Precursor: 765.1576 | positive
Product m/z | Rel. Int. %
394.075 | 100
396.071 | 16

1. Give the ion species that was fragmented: [2M+Na]+
2. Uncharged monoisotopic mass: 371.0837
3. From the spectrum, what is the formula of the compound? C19H15ClFN3O2
4. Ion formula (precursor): C38H30Cl2F2N6NaO4+
5. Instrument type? Bruker timsTOF Pro 2
6. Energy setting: stepped 20/40/60 eV
7. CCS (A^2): 281.1
